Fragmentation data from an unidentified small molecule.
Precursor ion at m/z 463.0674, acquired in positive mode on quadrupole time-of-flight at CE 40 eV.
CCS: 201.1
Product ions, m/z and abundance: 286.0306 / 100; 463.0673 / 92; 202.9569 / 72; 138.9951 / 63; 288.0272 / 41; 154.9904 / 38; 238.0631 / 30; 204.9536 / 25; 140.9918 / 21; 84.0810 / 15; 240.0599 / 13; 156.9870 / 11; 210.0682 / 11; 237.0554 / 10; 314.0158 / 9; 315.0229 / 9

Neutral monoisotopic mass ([M+H]+): 463.0674 - 1.0073 = 462.0601 Da
Accurate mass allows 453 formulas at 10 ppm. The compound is C20H19ClN4O3S2 (+3.1 ppm, 13 rings plus double bonds).
Interpretation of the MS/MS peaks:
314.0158 C15H9ClN3OS+, loss of C5H11NO2S
286.0306 C12H13ClNO3S+, loss of C8H7N3S
202.9569 C7H4ClO3S+, loss of C13H16N4S
138.9951 C7H4ClO+, loss of C13H16N4O2S2
84.0810 C5H10N+, loss of C15H10ClN3O3S2; tetrahydropyridinium (piperidine type)
Possible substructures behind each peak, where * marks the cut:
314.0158 *c1ccc(Cl)c(C(=O)Nc2nc(-c3ccccn3)cs2)c1
286.0306 *C(=O)c1cc(S(=O)(=O)N2CCCCC2)ccc1Cl
202.9569 *C(=O)c1cc(S(*)(=O)=O)ccc1Cl
138.9951 *C(=O)c1cc(*)ccc1Cl
Confirmed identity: 2-chloro-5-(piperidine-1-sulfonyl)-N-[4-(pyridin-2-yl)-1,3-thiazol-2-yl]benzamide, C20H19ClN4O3S2, O=C(Nc1nc(-c2ccccn2)cs1)c1cc(S(=O)(=O)N2CCCCC2)ccc1Cl
